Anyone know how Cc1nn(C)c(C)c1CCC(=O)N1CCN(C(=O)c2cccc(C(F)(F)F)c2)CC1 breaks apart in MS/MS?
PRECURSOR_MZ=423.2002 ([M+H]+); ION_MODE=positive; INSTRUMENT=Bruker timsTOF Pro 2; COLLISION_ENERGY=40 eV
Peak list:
> 30 %	123.092
5–30 %	165.103, 173.022, 259.106, 423.202
≤ 5 %	216.064
